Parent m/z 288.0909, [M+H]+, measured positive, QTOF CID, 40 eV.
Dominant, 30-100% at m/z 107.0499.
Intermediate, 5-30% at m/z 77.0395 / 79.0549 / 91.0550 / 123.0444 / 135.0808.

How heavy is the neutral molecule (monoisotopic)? 287.0827. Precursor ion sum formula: C12H18NO5S+. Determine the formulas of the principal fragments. 107.0499 C7H7O+; 79.0549 C6H7+; 77.0395 C6H5+. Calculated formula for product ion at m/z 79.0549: C6H7+. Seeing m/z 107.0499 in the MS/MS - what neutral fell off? C5H11NO4S. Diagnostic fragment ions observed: 77.0395 = phenyl. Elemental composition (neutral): C12H17NO5S. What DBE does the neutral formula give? 5. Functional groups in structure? carboxylic acid, sulfonamide, benzene ring. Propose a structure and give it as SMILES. CCOc1ccc(S(=O)(=O)N(C)CC(=O)O)c(C)c1.
